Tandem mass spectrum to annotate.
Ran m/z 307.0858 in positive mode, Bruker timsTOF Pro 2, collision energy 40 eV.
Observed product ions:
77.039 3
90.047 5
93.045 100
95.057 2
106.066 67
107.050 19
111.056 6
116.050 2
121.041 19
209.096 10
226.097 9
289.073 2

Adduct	[M+H]+
Neutral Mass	306.0787
Precursor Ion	C13H15N4O3S+
Fragments	226.097 C13H12N3O+; 209.096 C13H11N3+; 121.041 C6H5N2O+; 106.066 C7H8N+; 93.045 C5H5N2+; 90.047 C7H6+
Formula	C13H14N4O3S
Rdbe	9
Smiles	Cc1cnc(C(=O)Nc2ccc(CS(N)(=O)=O)cc2)cn1
